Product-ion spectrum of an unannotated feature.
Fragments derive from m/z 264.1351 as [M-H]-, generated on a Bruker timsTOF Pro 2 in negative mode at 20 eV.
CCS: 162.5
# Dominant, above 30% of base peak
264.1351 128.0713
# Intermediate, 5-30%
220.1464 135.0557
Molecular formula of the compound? C13H19N3O3
What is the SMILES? Cn1nccc1CCC(=O)N1CCCCC1C(=O)O
